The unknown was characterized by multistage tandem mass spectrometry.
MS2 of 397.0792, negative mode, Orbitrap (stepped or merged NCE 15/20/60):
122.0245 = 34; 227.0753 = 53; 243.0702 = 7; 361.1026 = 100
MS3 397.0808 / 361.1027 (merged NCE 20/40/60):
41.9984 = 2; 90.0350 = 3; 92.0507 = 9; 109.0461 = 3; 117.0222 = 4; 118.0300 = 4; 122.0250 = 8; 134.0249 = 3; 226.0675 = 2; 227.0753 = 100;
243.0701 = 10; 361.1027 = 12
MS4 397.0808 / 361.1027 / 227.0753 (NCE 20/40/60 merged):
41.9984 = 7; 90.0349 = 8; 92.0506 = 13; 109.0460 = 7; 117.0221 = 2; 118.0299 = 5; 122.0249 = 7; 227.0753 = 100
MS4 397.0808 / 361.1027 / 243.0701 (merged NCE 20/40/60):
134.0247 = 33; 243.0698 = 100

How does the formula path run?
C18H19ClFN2O3S-, minus ClH gives C18H18FN2O3S-
adduct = [M+Cl]-
formula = C18H19FN2O3S
smiles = Cc1cc(C(=O)Nc2ccc(S(=O)(=O)N3CCCC3)cc2)ccc1F
